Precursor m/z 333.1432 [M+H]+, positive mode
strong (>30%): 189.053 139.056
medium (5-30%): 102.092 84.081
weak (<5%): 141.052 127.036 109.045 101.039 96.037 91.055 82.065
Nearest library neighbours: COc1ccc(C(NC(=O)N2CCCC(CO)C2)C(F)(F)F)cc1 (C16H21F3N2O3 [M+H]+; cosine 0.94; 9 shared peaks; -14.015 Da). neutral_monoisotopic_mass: 332.1348. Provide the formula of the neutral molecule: C15H19F3N2O3. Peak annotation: 189.053 C9H8F3O+; 102.092 C5H12NO+; 91.055 C7H7+; 84.081 C5H10N+. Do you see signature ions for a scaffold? 91.055 = benzyl/tropylium. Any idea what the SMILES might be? COc1ccc(C(NC(=O)N2CCCC2CO)C(F)(F)F)cc1. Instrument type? Bruker timsTOF Pro 2. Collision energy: 60 eV.
